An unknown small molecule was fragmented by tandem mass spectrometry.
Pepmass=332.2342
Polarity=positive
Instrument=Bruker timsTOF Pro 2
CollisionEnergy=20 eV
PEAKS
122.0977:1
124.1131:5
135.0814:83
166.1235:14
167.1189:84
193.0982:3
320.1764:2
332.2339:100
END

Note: [M+H]+ assumed; M = 332.2342 - 1.0073 = 331.2269 Da.
13 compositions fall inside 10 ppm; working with C19H29N3O2 (+2.9 ppm; RDBE 7).
Formulas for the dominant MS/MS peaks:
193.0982 C10H13N2O2+, loss of C9H17N
167.1189 C9H15N2O+, loss of C10H15NO
166.1235 C10H16NO+, loss of C9H14N2O
135.0814 C9H11O+, loss of C10H19N3O
124.1131 C8H14N+, loss of C11H16N2O2
Product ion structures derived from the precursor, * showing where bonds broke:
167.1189 *C(=O)NC1CCN(C2CC2)CC1
166.1235 *N(C)Cc1ccc(OC)c(C)c1
135.0814 *Cc1ccc(OC)c(C)c1
124.1131 *C1CCN(C2CC2)CC1
So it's COc1ccc(CN(C)C(=O)NC2CCN(C3CC3)CC2)cc1C, which fits C19H29N3O2.
